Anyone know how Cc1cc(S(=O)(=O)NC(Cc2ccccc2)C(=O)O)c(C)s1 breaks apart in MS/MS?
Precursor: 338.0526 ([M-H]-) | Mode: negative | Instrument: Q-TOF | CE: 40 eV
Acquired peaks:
#, m/z, int
1, 79.980, 3.6
2, 111.027, 100.0
3, 174.989, 16.2
4, 190.000, 22.7
CCS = 188.1
